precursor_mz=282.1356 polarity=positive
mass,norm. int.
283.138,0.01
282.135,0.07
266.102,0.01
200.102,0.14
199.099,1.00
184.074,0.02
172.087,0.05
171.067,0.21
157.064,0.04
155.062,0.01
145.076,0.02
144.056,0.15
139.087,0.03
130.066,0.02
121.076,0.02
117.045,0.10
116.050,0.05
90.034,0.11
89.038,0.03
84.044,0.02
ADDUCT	[M+H]+
NEUTRAL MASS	281.1277
FORMULA	C15H15N5O
SMILES	CCc1nc(C)cc(Oc2ccc(-n3cncn3)cc2)n1
NAME	2-ethyl-4-methyl-6-[4-(1H-1,2,4-triazol-1-yl)phenoxy]pyrimidine
INSTRUMENT	Bruker timsTOF Pro 2
COLLISION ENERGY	40 eV
CCS	172.5
